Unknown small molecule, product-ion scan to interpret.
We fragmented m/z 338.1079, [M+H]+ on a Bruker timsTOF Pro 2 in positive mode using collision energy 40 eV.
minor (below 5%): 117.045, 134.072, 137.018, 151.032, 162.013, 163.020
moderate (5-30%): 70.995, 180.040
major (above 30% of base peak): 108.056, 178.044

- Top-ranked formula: C17H15N5OS
- Which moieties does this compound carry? benzene ring; pyrazole; thiazole; pyrimidine
- Known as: 6-methyl-3-{[2-(1-methyl-1H-pyrazol-4-yl)-1,3-thiazol-4-yl]methyl}-3,4-dihydroquinazolin-4-one
- Output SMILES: Cc1ccc2ncn(Cc3csc(-c4cnn(C)c4)n3)c(=O)c2c1
